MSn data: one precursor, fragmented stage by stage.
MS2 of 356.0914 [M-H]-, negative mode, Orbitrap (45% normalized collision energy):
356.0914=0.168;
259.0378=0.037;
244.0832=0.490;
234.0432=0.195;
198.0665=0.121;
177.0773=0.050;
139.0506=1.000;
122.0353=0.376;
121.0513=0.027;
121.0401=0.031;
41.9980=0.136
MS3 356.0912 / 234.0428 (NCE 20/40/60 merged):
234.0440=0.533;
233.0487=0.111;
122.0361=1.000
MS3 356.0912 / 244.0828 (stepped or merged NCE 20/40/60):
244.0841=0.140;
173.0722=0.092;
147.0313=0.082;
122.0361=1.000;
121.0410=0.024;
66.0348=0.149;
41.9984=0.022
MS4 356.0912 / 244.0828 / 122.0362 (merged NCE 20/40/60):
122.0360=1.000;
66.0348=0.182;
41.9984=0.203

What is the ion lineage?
C17H15ClN5O2-, minus C6H5Cl gives C11H10N5O2-, minus C6H6N2O gives C5H4N3O-
1. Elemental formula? C17H16ClN5O2
2. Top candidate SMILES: Cc1cc(NC(=O)c2ccccc2Cl)n(-c2nc(=O)c(C)c(C)[nH]2)n1
